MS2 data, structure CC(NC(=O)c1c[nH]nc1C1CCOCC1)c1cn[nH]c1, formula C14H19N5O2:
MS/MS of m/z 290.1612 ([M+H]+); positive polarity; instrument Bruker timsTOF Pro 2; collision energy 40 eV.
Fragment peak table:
INTENSE (>30%) at m/z 95.061.
MODERATE (5-30%) at m/z 133.077,161.072,179.082.
FAINT (<5%) at m/z 106.065,135.055,135.092,149.071,151.087.
